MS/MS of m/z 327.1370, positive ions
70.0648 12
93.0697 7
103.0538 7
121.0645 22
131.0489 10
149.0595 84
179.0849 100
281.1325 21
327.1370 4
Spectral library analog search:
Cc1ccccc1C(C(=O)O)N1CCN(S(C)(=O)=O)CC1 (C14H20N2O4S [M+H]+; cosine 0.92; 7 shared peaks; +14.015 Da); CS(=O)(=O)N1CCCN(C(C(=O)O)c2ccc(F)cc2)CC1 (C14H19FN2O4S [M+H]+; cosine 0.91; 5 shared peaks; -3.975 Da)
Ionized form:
[M+H]+
Molecular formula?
C15H22N2O4S
Neutral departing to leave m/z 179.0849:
C9H8O2
Best-matching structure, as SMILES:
CCNS(=O)(=O)C1CCN(C(C(=O)O)c2ccccc2C)C1
Instrument:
Orbitrap ID-X
CE:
NCE 30
